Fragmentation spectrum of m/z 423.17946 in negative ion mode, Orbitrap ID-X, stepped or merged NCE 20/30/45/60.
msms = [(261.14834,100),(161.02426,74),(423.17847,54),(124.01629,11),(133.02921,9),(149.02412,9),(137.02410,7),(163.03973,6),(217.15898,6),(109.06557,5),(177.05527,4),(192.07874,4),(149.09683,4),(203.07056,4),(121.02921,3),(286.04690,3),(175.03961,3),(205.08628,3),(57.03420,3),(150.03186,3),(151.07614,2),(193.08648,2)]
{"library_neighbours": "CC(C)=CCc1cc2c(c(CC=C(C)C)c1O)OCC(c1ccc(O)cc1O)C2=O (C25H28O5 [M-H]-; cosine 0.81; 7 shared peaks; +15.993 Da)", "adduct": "[M-H]-", "candidate_formulas": "C18H28ClF3N4O2 (+3.4 ppm), C25H28O6 (-4.4 ppm), C15H32ClF3N4O2S (-4.5 ppm); 72 CHNOPSFCl formulas within 5 ppm", "formula": "C25H28O6", "rdbe": "12", "class": "Phenylpropanoids and polyketides > Isoflavonoids > Isoflavans", "np_class": "Shikimates and Phenylpropanoids > Isoflavonoids > Isoflavanones", "groups": "ketone; phenol; benzene ring; prenyl", "smiles": "CC(C)=CCc1c(O)c(CC=C(C)C)c2c(c1O)C(=O)C(c1ccc(O)cc1O)CO2", "name": "Orientanol E"}
